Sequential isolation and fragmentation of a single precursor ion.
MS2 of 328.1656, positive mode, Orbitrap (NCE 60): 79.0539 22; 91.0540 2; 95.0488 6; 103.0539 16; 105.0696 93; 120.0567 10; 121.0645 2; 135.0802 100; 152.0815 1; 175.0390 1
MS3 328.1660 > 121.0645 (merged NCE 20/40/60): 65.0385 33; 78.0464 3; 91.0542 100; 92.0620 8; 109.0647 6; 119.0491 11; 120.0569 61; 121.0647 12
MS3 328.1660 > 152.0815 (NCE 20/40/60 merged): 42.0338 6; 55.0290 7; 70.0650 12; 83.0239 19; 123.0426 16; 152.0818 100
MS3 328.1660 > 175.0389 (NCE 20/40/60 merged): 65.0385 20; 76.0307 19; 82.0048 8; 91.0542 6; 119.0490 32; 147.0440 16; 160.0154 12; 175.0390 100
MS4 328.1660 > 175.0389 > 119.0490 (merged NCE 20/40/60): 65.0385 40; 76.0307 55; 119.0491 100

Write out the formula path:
C18H22N3O3+ -(C10H13N3O2)-> C8H9O+
C18H22N3O3+ -(C11H12O2)-> C7H10N3O+
{"adduct": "[M+H]+", "formula": "C18H21N3O3", "smiles": "CCCc1nc(-c2noc(CC(C)c3ccccc3OC)n2)co1", "name": "5-[2-(2-methoxyphenyl)propyl]-3-(2-propyl-1,3-oxazol-4-yl)-1,2,4-oxadiazole"}
